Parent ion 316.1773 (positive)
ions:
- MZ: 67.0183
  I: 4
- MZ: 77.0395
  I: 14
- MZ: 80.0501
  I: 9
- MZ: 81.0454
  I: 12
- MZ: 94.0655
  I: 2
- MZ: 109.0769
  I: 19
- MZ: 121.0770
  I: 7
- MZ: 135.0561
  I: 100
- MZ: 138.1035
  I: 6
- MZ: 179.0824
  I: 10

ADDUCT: [M+H]+
CANDIDATE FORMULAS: C16H21N5O2 (+1.6 ppm), C12H27ClFN3O3 (-7.9 ppm), C13H25N5O2S (-9.1 ppm); 24 CHNOPSFCl formulas within 10 ppm
FORMULA: C16H21N5O2
PRECURSOR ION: C16H22N5O2+
FRAGMENTS: 179.0824 C9H11N2O2+; 135.0561 C7H7N2O+; 121.0770 C7H9N2+; 109.0769 C6H9N2+; 81.0454 C4H5N2+
GROUPS: amide; pyrazole; pyrimidine
SMILES: c1(C(=O)NCc2nc(C)cc(C)n2)n[nH]c2c1CC(C)OC2C
INSTRUMENT: Bruker timsTOF Pro 2
COLLISION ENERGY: 60 eV
CCS: 179.4
